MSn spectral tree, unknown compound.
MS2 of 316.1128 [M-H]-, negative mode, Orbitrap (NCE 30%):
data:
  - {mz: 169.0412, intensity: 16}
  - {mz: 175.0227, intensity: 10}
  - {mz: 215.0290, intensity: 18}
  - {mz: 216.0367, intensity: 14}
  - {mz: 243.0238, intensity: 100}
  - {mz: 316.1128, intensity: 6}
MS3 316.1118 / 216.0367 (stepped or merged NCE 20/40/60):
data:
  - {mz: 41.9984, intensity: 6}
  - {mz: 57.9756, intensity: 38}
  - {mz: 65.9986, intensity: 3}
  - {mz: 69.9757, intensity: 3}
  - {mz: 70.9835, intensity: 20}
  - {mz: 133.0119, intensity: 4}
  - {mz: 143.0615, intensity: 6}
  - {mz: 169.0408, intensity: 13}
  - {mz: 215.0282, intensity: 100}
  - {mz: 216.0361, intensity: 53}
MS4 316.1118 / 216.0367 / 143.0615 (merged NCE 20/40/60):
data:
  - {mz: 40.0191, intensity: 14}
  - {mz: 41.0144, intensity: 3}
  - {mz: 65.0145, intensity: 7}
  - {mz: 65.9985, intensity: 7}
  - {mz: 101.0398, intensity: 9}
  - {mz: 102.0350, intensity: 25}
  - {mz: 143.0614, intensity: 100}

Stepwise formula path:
C16H18N3O2S-, minus C5H10NO gives C11H8N2OS-, minus C2HOS gives C9H7N2-
State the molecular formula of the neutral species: C16H19N3O2S. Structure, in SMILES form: CCN(CC)C(=O)CSc1nc(=O)cc(-c2ccccc2)[nH]1.
